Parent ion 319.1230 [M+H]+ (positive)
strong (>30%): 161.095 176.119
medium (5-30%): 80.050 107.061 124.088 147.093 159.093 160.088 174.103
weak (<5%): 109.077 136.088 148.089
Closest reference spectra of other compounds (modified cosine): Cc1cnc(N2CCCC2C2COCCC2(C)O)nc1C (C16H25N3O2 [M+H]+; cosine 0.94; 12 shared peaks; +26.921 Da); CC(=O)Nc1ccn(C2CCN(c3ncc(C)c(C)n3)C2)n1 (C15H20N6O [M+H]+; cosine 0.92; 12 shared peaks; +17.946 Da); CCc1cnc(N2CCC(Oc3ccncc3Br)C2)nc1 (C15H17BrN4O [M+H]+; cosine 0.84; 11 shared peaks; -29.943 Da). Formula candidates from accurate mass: C13H12F2N8 (+1.3 ppm), C15H18N4O2S (+2.1 ppm), C13H20FN2O4P (+3.9 ppm), C14H22O6S (+6.3 ppm); 59 CHNOPSFCl formulas within 10 ppm. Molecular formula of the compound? C15H18N4O2S. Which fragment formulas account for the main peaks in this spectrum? 176.119 C10H14N3+; 174.103 C10H12N3+; 107.061 C6H7N2+. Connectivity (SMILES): Cc1cnc(N2CCCC2c2nc(C(=O)O)c(C)s2)nc1C. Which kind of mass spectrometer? Bruker timsTOF Pro 2. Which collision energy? 60 eV. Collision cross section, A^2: 169.7.
